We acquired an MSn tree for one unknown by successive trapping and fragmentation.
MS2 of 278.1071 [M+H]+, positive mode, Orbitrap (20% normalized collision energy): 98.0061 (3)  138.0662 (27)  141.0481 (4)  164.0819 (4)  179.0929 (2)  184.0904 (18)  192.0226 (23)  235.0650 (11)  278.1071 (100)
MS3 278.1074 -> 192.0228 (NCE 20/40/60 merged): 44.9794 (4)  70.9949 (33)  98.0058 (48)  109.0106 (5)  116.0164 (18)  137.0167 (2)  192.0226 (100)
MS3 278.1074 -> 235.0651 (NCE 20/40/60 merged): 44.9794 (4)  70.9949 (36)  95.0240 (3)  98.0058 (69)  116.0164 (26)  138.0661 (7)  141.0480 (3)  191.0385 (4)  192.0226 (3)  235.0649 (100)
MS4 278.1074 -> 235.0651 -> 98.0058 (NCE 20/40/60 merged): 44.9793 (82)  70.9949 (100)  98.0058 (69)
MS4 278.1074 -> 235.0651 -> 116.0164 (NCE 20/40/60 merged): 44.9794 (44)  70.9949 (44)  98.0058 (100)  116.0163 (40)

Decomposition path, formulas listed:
C12H16N5OS+ -(C2H5N)-> C10H11N4OS+ -(C6H7N3O)-> C4H4NS+
FORMULA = C12H15N5OS
SMILES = O=C(c1ccn[nH]1)N1CCN(Cc2cscn2)CC1
